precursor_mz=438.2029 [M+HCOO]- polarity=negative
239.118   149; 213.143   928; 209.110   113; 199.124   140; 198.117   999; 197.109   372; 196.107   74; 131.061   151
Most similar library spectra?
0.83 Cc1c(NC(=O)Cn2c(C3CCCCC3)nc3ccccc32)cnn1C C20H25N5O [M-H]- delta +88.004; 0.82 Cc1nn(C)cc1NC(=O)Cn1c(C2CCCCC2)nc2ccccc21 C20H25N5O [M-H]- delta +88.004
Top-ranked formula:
C23H27N3O3
Deduce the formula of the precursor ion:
C24H28N3O5-
Identify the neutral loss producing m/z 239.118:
C9H13NO4
functional_groups:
amide, benzene ring, morpholine, furan, imidazole
Connectivity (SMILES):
O=C(Cn1c(C2CCCCC2)nc2ccccc21)N1CCOCC1c1ccco1
Identity:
2-(2-cyclohexyl-1H-1,3-benzodiazol-1-yl)-1-[3-(furan-2-yl)morpholin-4-yl]ethan-1-one
Instrument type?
Bruker timsTOF Pro 2
Which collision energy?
60 eV
Collision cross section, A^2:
206.3
